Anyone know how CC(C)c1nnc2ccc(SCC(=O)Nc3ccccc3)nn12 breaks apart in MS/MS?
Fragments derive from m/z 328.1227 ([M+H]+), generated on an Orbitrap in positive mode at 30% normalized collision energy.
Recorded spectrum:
strong (>30%): 124.0216 138.0374 163.0980
medium (5-30%): 94.0652 166.0323 328.1230
weak (<5%): 93.0574 104.0495 148.0217
